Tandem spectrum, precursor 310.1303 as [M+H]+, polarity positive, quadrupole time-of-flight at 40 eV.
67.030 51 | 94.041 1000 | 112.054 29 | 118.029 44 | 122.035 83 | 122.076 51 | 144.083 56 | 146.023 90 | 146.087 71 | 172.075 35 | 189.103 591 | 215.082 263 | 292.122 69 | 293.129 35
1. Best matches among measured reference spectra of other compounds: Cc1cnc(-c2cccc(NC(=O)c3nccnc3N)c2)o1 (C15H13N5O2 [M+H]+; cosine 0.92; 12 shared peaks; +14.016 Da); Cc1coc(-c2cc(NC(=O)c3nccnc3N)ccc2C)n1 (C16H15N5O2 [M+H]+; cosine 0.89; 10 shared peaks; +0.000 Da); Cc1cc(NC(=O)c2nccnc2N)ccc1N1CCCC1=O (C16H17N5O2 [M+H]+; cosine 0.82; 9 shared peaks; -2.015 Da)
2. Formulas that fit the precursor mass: C16H15N5O2 (+1.5 ppm), C16H23NOS2 (+3.0 ppm), C11H16ClN9 (+4.2 ppm); 32 CHNOPSFCl formulas within 10 ppm
3. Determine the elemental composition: C16H15N5O2
4. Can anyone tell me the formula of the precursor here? C16H16N5O2+
5. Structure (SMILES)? Cc1nc(-c2cccc(NC(=O)c3nccnc3N)c2)oc1C
